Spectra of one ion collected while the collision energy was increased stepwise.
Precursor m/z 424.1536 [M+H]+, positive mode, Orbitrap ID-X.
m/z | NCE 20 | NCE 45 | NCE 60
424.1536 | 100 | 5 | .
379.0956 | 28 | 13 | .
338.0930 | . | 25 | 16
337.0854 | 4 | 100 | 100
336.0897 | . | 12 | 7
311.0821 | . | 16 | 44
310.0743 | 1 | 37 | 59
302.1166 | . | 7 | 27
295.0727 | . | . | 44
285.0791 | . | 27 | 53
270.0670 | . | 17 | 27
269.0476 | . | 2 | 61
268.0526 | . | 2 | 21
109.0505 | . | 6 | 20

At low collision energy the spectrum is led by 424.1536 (C22H23ClN5O2+); at high energy, 337.0854 (C18H14ClN4O+) takes over.
- Candidate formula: C22H22ClN5O2
- What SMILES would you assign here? CCNC(=O)CC1N=C(c2ccc(Cl)cc2)c2cc(OC)ccc2-n2c(C)nnc21
